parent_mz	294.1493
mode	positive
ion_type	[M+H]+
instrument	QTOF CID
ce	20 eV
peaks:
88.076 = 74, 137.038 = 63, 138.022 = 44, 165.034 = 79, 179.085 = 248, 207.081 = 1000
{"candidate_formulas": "C14H22F3NS (-1.6 ppm), C11H20F5NO2 (+2.1 ppm), C11H23N3O4S (+3.7 ppm), C13H21F2NO4 (-6.3 ppm), C13H24ClNO4 (+9.0 ppm); 21 CHNOPSFCl formulas within 10 ppm", "formula": "C11H23N3O4S", "smiles": "CCN(CC(=O)NC(C)C)S(=O)(=O)N1CCOCC1"}
